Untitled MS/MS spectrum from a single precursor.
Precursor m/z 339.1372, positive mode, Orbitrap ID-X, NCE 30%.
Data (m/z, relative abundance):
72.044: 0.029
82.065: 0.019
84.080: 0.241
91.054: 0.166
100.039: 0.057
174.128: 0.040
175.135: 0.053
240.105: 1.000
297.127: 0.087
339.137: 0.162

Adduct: [M+H]+
Neutral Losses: C2H2O (ketene) to 297.127
Formula: C16H22N2O4S
Smiles: CC(=O)NCC(=O)N1CCC(S(=O)(=O)Cc2ccccc2)CC1
